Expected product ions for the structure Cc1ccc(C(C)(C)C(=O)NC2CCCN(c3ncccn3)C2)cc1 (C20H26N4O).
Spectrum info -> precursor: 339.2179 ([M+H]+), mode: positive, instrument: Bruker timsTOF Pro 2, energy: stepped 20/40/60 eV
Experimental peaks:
large [> 30 %]: 105.070, 133.102, 162.103, 339.219. medium [5–30 %]: 93.070, 108.056, 134.072. small [≤ 5 %]: 77.039, 79.055, 91.055, 103.054.
